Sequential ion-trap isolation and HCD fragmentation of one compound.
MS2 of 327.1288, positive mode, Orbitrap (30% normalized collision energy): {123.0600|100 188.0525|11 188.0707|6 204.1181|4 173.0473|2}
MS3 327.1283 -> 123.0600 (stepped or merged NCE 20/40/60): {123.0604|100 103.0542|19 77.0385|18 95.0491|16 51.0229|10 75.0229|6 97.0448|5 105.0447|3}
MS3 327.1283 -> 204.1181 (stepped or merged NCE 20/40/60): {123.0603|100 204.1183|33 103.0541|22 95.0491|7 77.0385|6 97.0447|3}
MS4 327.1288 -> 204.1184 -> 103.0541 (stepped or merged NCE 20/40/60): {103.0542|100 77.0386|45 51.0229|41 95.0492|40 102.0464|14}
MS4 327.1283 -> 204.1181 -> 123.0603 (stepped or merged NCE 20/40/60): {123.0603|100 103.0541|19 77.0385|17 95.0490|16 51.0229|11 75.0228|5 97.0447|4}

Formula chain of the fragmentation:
C14H20FN4O2S+ -(C6H12N4O2S)-> C8H8F+
- Adduct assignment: [M+H]+
- Elemental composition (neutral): C14H19FN4O2S
- Top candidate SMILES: Cc1cc(F)ccc1Cn1cc(C(C)(C)NS(C)(=O)=O)nn1
